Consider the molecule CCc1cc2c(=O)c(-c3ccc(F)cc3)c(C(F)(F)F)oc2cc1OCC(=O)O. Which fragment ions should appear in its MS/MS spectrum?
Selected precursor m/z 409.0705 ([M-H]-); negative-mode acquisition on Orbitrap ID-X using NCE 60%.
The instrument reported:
+ [up to 5%]: 368.030 181.050 119.050. ++ [5 to 30%]: 336.041 267.045 163.039. +++ [over 30%]: 351.064.
